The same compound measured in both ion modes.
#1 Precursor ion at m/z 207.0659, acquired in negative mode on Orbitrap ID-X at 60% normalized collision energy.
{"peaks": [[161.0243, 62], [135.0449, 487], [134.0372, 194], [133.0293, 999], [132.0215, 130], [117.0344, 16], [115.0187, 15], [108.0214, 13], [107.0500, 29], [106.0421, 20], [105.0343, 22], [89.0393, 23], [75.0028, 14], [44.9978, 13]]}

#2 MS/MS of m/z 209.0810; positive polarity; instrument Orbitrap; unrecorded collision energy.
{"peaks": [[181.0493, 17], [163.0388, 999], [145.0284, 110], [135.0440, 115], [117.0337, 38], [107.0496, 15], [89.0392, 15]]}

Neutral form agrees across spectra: 208.0732 from 207.0659 as [M-H]-; 208.0737 from 209.0810 as [M+H]+.
Question: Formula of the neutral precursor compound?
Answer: C11H12O4
Question: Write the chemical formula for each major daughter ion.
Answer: from the [M-H]- precursor, 161.0243 C9H5O3-, 135.0449 C8H7O2-, 134.0372 C8H6O2-, 133.0293 C8H5O2-, 132.0215 C8H4O2-
Question: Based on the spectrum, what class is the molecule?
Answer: Phenylpropanoids and polyketides > Cinnamic acids and derivatives > Hydroxycinnamic acids and derivatives
Question: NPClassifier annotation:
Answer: Shikimates and Phenylpropanoids > Phenylpropanoids (C6-C3)
Question: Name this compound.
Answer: Ethyl caffeate
Question: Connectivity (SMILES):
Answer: c1(C=CC(=O)OCC)ccc(O)c(O)c1
